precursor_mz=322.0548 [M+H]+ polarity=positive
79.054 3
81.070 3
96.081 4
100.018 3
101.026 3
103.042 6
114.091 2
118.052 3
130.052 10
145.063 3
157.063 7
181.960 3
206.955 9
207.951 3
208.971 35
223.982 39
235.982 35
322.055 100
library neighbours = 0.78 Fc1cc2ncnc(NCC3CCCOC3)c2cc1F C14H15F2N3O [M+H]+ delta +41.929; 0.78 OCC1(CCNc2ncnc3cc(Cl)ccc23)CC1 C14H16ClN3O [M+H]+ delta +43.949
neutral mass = 321.0477
formula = C14H16BrN3O
precursor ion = C14H17BrN3O+
rdbe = 8
smiles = c1nc(N2CCCC(CO)C2)c2cc(Br)ccc2n1
name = [1-(6-bromoquinazolin-4-yl)piperidin-3-yl]methanol
instrument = Orbitrap ID-X, MSn scans merged into one pseudo-MS2
collision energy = merged NCE 20/40/60
